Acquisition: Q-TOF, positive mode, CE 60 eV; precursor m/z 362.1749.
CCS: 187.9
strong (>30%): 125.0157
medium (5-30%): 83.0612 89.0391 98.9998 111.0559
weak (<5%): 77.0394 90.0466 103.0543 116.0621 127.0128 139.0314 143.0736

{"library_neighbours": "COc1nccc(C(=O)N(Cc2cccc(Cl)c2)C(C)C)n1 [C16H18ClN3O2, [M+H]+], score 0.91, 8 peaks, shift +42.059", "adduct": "[M+H]+", "formula": "C18H24ClN5O", "fragments": "139.0314 C8H8Cl+; 125.0157 C7H6Cl+; 89.0391 C7H5+", "diagnostic_ions": "125.0157 = chlorobenzyl", "smiles": "NCCn1cc(C(=O)NCC2(c3ccc(Cl)cc3)CCCCC2)nn1"}
